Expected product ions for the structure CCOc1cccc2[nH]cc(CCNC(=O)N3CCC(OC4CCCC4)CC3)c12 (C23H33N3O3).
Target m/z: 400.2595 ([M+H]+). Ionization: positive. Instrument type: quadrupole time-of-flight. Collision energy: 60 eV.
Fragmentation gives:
|m/z|INTENSITY|
|---|---|
|84.081|100.0|
|115.055|14.7|
|117.065|17.4|
|132.081|22.8|
|144.081|15.8|
|159.069|52.3|
|160.076|58.9|
|188.108|22.6|
Collision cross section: 198.0
